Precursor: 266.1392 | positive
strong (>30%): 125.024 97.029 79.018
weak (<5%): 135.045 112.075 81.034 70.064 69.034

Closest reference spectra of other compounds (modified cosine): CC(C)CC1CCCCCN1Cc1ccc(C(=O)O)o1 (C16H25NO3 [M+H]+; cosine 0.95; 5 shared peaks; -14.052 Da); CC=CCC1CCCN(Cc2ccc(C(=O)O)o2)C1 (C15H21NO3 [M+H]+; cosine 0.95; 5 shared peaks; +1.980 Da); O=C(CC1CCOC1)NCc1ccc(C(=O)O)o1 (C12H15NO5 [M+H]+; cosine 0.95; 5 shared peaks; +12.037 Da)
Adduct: [M+H]+
Formulas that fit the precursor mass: C14H19NO4 (+1.9 ppm), C12H21F2NOS (+2.8 ppm), C15H20FNS (+7.1 ppm); 12 CHNOPSFCl formulas within 10 ppm
Elemental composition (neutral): C14H19NO4
Structure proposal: O=C(O)c1ccc(CN(CC2CCOC2)C2CC2)o1
Which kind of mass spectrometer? Bruker timsTOF Pro 2
Energy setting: 40 eV
Collision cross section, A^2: 157.3
